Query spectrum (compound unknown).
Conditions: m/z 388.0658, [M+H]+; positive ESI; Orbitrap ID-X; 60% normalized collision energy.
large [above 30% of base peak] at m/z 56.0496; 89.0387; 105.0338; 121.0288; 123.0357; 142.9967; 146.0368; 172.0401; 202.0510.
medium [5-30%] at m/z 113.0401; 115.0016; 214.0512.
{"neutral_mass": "387.0577", "precursor_ion": "C19H15FNO5S+", "fragments": "142.9967 C6H4FOS+; 115.0016 C5H4FS+; 56.0496 C3H6N+", "formula": "C19H14FNO5S", "rdbe": "13", "groups": "amide, benzene ring, aryl fluoride", "smiles": "c12ccccc1oc(C(=O)N1CC(S(=O)(=O)c3ccc(F)cc3)C1)cc2=O"}
